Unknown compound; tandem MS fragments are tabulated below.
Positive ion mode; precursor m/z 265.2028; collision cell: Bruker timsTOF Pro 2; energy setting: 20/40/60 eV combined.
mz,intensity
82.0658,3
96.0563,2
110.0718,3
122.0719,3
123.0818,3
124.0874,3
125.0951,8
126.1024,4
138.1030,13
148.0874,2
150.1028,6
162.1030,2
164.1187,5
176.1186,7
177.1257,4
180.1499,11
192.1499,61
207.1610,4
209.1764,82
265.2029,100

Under [M+H]+, neutral M equals 265.2028 - 1.0073 = 264.1955 Da.
Formula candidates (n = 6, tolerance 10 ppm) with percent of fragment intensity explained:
C14H24N4O +1.9 ppm, 100%
C12H29N2O2P -4.3 ppm, 92%
C13H29ClN2O -5.0 ppm, 40%
C7H21FN10 +7.8 ppm, 88%
Consensus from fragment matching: C14H24N4O (+1.9 ppm error, RDBE 5).
So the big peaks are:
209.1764 C11H21N4+, loss of C3H4O
192.1499 C11H18N3+, loss of C3H7NO
180.1499 C10H18N3+, loss of C4H7NO
138.1030 C7H12N3+, loss of C7H13NO
125.0951 C8H13O+, loss of C6H12N4
Likely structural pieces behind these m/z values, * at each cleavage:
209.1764 *N1CCC(Cc2n[nH]c(C(C)C)n2)CC1
192.1499 *CCC(CC*)Cc1n[nH]c(C(C)C)n1
138.1030 *C(*)Cc1n[nH]c(C(C)C)n1
Result: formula C14H24N4O, SMILES CCC(=O)N1CCC(Cc2n[nH]c(C(C)C)n2)CC1
